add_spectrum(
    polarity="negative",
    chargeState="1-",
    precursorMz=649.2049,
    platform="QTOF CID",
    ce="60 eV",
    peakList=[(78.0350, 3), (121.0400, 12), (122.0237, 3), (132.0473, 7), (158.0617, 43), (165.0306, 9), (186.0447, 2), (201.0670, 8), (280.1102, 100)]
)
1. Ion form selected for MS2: [2M-H]-
2. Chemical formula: C17H15N3O4
3. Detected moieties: carboxylic acid; amide; lactam; benzene ring; pyridine
4. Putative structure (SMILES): CC(NC(=O)c1ccc(C(=O)O)nc1)c1ccc2c(c1)CC(=O)N2
